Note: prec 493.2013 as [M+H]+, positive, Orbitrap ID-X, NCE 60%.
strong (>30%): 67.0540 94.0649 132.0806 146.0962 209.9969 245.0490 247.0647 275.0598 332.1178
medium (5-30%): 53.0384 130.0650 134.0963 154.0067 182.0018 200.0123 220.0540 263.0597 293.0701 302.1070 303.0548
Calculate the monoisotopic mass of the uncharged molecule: 492.1944. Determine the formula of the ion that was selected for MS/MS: C25H29N6O3S+. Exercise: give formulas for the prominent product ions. 332.1178 C15H18N5O2S+; 275.0598 C12H11N4O2S+; 247.0647 C11H11N4OS+; 245.0490 C11H9N4OS+; 146.0962 C10H12N+; 132.0806 C9H10N+; 94.0649 C6H8N+; 67.0540 C5H7+. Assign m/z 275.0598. C12H11N4O2S+. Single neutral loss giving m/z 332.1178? C10H11NO. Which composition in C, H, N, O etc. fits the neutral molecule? C25H28N6O3S. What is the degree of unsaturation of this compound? 15. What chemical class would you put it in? Organoheterocyclic compounds > Tetrahydroisoquinolines. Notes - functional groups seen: amide, aniline nitrogen, benzene ring, piperidine, thiazole, pyrimidine. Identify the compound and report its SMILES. O=C(NC1CC1)C1CCCN(c2nc3ncn(CC(=O)N4CCc5ccccc5C4)c(=O)c3s2)C1.
